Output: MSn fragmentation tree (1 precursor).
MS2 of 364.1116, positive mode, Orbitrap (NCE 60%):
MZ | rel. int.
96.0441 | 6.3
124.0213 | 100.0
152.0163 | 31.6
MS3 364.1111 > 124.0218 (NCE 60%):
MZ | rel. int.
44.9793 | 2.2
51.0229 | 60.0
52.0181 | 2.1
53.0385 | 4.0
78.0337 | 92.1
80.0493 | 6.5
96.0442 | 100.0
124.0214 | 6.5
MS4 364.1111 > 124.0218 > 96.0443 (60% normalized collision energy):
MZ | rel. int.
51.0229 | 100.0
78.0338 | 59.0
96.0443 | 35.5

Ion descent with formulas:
C20H18N3O2S+ -(C14H12N2O2)-> C6H6NS+
Q: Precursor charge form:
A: [M+H]+
Q: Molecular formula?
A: C20H17N3O2S
Q: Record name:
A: N'-(3-phenoxybenzylidene)-2-(2-pyridinylsulfanyl)acetohydrazide
Q: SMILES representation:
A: O=C(CSc1ccccn1)NN=Cc1cccc(Oc2ccccc2)c1
